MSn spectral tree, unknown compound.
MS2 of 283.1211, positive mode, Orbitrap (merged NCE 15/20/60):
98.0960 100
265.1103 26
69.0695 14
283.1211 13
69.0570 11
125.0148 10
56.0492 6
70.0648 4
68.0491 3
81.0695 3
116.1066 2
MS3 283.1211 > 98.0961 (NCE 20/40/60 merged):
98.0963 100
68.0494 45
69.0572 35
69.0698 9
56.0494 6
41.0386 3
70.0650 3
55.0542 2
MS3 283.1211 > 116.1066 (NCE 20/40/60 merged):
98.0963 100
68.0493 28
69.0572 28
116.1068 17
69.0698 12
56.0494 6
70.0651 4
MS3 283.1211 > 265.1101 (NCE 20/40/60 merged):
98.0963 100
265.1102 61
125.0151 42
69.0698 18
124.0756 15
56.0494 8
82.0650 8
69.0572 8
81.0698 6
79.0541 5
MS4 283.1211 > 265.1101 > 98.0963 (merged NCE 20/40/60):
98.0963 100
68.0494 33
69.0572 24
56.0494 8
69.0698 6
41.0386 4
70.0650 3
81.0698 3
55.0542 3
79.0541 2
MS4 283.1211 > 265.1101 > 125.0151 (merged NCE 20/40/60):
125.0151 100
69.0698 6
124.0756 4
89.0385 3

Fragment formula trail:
C14H20ClN2O2+ -(C8H8ClNO2)-> C6H12N+
C14H20ClN2O2+ -(C8H6ClNO)-> C6H14NO+
C14H20ClN2O2+ -(H2O)-> C14H18ClN2O+ -(C8H6ClNO)-> C6H12N+
C14H20ClN2O2+ -(H2O)-> C14H18ClN2O+ -(C7H12N2O)-> C7H6Cl+
- How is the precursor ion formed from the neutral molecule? [M+H]+
- What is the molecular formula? C14H19ClN2O2
- Canonical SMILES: CCC1(O)CCN(C(=O)NCc2cccc(Cl)c2)C1
